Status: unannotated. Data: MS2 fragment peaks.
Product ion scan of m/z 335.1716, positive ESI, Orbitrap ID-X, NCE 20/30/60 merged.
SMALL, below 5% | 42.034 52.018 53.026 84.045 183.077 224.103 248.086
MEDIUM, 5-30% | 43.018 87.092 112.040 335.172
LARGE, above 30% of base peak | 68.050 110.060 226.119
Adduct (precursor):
[M+H]+
Label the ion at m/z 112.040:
C5H6NO2+
Neutral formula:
C16H22N4O4
Substructure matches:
amide; imide; tertiary amine; piperazine
Write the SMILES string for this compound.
Cc1noc(C)c1CN1CCN(C(=O)CN2C(=O)CCC2=O)CC1
